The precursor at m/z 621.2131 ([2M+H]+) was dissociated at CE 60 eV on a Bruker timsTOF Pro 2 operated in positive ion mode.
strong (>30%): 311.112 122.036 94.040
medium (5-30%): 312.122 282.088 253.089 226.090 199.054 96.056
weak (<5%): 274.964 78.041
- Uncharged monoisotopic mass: 310.1041
- Molecular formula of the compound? C14H13F3N4O
- Canonical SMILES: Nc1nccnc1C(=O)Nc1ccccc1CCC(F)(F)F
